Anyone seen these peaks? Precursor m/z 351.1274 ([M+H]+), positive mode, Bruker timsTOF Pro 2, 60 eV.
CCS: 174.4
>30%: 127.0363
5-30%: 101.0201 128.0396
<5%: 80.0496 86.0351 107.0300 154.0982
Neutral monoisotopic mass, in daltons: 350.1190. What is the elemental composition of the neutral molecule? C16H16F2N4O3. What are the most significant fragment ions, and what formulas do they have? 127.0363 C7H5F2+. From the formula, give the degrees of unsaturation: 10. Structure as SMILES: O=C(Cc1ccc(F)cc1F)N1CC2COCC2(c2nnc(N)o2)C1.
